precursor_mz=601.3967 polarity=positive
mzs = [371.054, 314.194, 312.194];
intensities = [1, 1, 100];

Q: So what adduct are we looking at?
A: [2M+Na]+
Q: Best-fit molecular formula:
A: C18H27NO2
Q: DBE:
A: 6
Q: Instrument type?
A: Bruker timsTOF Pro 2
Q: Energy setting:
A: 20 eV
Q: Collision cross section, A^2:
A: 239.5
